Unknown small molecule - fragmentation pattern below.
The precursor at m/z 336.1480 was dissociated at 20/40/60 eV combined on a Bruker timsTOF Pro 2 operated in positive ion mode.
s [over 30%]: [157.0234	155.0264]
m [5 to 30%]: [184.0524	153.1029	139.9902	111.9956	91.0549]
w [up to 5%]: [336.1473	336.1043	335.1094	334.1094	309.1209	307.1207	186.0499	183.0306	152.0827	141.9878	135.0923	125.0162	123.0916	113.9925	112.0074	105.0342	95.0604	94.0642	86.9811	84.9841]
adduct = [M+H]+
neutral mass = 335.1401
precursor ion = C17H23ClN3O2+
fragments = 184.0524 C9H11ClNO+, 155.0264 C8H8ClO+, 153.1029 C8H13N2O+, 91.0549 C7H7+
diagnostic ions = 91.0549 = benzyl/tropylium
formula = C17H22ClN3O2
rdbe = 8
groups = methoxy; secondary amine; benzene ring; pyrazole; aryl chloride
smiles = COc1ccc(CNCC2CCOC2c2cnn(C)c2)c(Cl)c1
